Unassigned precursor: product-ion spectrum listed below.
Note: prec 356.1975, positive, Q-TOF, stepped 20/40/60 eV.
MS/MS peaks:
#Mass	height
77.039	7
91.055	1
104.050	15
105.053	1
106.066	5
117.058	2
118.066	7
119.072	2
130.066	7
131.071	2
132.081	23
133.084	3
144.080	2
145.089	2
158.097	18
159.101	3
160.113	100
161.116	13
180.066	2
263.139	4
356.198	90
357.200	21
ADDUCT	[M+H]+
FORMULA	C20H25N3O3
NAME	2-(oxan-4-yl)-N-(1-phenylpiperidin-3-yl)-1,3-oxazole-4-carboxamide
SMILES	C1CC(c2nc(C(=O)NC3CCCN(c4ccccc4)C3)co2)CCO1
